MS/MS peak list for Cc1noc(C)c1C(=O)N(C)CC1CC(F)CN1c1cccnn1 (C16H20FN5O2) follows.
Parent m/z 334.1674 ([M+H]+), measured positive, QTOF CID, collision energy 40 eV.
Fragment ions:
80.0501 4
81.0453 3 C4H5N2+
82.0293 40
96.0809 9 C6H10N+
108.0557 4 C5H6N3+
120.0558 2 C6H6N3+
124.0397 100 C6H6NO2+
132.0559 4 C7H6N3+
133.0765 3 C8H9N2+
160.0873 57 C9H10N3+
180.0935 56 C9H11FN3+
219.1135 2 C12H15N2O2+
CCS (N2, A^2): 176.6
